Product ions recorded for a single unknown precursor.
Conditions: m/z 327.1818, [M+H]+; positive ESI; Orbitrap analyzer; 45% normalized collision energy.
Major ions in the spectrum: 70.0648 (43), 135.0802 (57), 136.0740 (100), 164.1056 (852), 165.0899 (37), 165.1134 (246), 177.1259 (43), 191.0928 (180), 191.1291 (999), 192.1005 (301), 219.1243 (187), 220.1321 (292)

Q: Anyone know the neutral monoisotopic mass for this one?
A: 326.1743
Q: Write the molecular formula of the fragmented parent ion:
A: C18H23N4O2+
Q: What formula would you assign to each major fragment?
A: 192.1005 C9H12N4O+, 191.1291 C10H15N4+, 164.1056 C8H12N4+
Q: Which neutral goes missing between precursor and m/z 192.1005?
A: C9H11O
Q: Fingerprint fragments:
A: 70.0648 = pyrrolinium (proline/pyrrolidine immonium)
Q: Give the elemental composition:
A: C18H22N4O2
Q: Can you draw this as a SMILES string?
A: Cc1cccc(OC(C)C(=O)Nc2cc(N3CCCC3)ncn2)c1
